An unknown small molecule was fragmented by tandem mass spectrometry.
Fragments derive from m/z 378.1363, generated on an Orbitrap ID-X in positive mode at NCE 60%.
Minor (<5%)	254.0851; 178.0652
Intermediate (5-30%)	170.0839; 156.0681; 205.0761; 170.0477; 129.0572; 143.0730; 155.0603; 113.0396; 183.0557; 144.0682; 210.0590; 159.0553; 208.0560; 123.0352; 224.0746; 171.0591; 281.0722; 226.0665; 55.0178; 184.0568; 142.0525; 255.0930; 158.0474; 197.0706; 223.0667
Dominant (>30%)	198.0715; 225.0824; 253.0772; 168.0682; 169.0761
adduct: [M+H]+
formula: C20H16FN5O2
smiles: O=C(CCn1ccnn1)Nc1ccc(Oc2ccc(F)cc2)c2ccncc12
